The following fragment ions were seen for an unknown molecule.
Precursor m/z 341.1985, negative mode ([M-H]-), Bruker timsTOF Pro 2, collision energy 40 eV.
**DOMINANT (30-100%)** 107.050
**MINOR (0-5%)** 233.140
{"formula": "C19H26N4O2", "smiles": "Cc1cccc(OCCNC(=O)CN2CCCC(c3ccn[nH]3)C2)c1"}
